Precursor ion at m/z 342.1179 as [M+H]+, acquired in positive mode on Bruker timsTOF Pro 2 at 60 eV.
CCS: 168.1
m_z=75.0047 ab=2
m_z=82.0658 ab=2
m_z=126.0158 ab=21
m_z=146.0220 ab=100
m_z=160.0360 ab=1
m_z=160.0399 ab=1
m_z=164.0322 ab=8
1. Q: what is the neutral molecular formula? C14H14F3N5O2
2. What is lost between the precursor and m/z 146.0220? C8H12N4O2
3. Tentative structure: O=C(c1ccc(C(F)(F)F)cn1)N1CCC(O)(Cn2ccnn2)C1
